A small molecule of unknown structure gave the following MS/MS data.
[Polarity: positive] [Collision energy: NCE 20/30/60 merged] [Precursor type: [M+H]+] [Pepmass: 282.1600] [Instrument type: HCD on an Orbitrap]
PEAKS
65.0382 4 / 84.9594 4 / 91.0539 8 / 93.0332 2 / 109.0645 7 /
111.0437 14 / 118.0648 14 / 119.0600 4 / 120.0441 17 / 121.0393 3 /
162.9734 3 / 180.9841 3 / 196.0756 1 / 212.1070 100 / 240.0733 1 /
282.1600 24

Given [M+H]+, one obtains M = 282.1600 - 1.0073 = 281.1527 Da.
How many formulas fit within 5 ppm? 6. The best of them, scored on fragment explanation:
C17H19N3O -0.3 ppm, 87%
C9H21ClFN7 -1.3 ppm, 55%
C14H20FN3O2 -4.4 ppm, 39%
With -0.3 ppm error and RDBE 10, C17H19N3O fits the fragments better than the alternatives.
Explaining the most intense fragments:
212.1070 C14H14NO+, loss of C3H6N2
120.0441 C7H6NO+, loss of C10H14N2
119.0600 C7H7N2+, loss of C10H13NO
118.0648 C8H8N+, loss of C9H12N2O
91.0539 C7H7+, loss of C10H13N3O
Fragment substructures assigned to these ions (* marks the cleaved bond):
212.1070 *CN(c1ccc(C)cc1)c1cccc(O)c1
120.0441 *CN(*)c1cccc(O)c1
118.0648 *CN(*)c1ccc(C)cc1
91.0539 *c1ccc(C)cc1
Into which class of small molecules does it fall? Amines
The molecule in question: phentolamine (C17H19N3O), SMILES C1CN=C(CN(c2ccc(C)cc2)c2cccc(O)c2)N1.
